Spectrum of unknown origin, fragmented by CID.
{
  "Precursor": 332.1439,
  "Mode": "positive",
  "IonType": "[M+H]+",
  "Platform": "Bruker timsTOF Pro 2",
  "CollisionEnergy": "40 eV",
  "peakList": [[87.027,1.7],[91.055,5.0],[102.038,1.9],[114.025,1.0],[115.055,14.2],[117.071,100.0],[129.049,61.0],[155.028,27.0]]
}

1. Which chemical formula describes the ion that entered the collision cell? C17H22N3O2S+
2. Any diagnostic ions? 91.055 = benzyl/tropylium
3. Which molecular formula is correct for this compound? C17H21N3O2S
4. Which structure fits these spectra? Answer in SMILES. CCc1cnc(NC(=O)N(CCO)C2CCc3ccccc32)s1
